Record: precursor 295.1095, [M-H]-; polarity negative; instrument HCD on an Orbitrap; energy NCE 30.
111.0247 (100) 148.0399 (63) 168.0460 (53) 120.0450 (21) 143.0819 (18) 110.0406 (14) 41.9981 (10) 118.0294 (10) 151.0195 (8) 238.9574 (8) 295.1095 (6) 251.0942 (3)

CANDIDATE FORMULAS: C14H17FN2O4 (-1.5 ppm), C9H17F5N2O3 (+2.8 ppm), C9H20N4O5S (+4.5 ppm), C13H20F3O2P (+5.0 ppm); 16 CHNOPSFCl formulas within 5 ppm
FORMULA: C14H17FN2O4
SMILES: NC(=O)C1(O)CCN(C(=O)COc2ccccc2F)CC1
